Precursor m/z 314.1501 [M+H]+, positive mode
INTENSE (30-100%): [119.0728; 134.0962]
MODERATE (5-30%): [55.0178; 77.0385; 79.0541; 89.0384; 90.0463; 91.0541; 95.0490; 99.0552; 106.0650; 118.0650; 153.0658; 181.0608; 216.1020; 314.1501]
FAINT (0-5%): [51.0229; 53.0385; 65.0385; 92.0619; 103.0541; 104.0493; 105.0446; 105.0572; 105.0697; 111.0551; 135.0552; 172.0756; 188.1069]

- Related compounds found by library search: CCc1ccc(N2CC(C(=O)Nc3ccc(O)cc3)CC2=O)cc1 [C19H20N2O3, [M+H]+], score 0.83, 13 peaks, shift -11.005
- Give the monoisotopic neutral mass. 313.1426
- Formulas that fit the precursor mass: C17H19N3O3 (+0.6 ppm), C12H22F3N3OS (-2.4 ppm), C13H23F3NO2P (+3.1 ppm); 18 CHNOPSFCl formulas within 5 ppm
- Which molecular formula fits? C17H19N3O3
- Any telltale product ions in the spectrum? 91.0541 = benzyl/tropylium; 77.0385 = phenyl
- Detected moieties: amide; lactam; benzene ring
- Structural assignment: CCc1ccc(N2CC(C(=O)Nc3cc(C)on3)CC2=O)cc1
- Instrument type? Orbitrap ID-X, MSn scans merged into one pseudo-MS2
- Energy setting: merged NCE 15/20/40/60
